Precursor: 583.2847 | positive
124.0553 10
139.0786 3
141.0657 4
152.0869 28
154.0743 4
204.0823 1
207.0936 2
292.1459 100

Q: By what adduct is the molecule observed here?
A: [2M+H]+
Q: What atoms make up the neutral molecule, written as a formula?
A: C15H18FN3O2
Q: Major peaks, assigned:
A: 292.1459 C15H19FN3O2+, 152.0869 C9H11FN+, 141.0657 C6H9N2O2+, 124.0553 C7H7FN+
Q: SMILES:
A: CCN(Cc1cc(=O)n(C)c(=O)n1C)c1ccc(F)cc1
Q: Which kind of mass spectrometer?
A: Bruker timsTOF Pro 2
Q: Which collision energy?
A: 20/40/60 eV combined
Q: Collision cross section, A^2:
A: 215.7
